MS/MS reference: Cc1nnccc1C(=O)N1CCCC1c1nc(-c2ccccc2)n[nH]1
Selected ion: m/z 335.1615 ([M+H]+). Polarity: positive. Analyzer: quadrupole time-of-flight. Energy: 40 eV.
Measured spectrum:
strong (>30%): 198.1032 [C12H12N3+]
medium (5-30%): 213.1140 [C12H13N4+] 121.0402 [C6H5N2O+] 123.0558 [C6H7N2O+] 146.0718 [C8H8N3+] 196.0876 [C12H10N3+] 95.0609 [C5H7N2+] 186.1037 [C11H12N3+] 138.0673 [C6H8N3O+] 335.1626 [C18H19N6O+]
weak (<5%): 93.0451 [C5H5N2+] 241.1090 [C13H13N4O+] 104.0498 150.0668 [C7H8N3O+] 185.0950 78.0344 [C5H4N+]
